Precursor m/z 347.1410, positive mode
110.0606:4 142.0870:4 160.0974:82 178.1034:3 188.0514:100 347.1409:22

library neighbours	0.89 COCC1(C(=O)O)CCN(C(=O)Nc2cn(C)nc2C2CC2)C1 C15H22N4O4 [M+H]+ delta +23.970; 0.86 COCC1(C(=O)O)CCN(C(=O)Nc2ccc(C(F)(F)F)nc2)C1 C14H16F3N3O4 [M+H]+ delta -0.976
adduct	[M+H]+
formula	C18H19FN2O4
smiles	c1cc(F)ccc1-c1c[nH]cc1C(=O)N1CCC(COC)(C(=O)O)C1
instrument	Bruker timsTOF Pro 2
collision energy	20 eV
ccs	181.0
